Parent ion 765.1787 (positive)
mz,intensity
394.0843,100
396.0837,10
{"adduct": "[2M+Na]+", "formula": "C18H17N3O4S", "instrument": "Bruker timsTOF Pro 2", "collision_energy": "20 eV", "ccs": "285.1"}
